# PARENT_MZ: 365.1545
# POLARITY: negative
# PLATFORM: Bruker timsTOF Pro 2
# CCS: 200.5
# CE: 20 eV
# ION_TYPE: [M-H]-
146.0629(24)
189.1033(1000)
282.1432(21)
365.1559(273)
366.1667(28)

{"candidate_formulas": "C16H20F2N6O2 (+0.5 ppm), C11H23F5N6S (-2.0 ppm), C24H21F3 (+6.1 ppm); 76 CHNOPSFCl formulas within 10 ppm", "formula": "C16H20F2N6O2", "fragments": "189.1033 C11H13N2O-", "groups": "amide; tertiary amine; benzene ring; piperazine", "smiles": "C1CN(C(=O)Cn2cnnn2)CCN1Cc1ccc(OCC(F)F)cc1", "name": "1-(4-{[4-(2,2-difluoroethoxy)phenyl]methyl}piperazin-1-yl)-2-(1H-1,2,3,4-tetrazol-1-yl)ethan-1-one"}
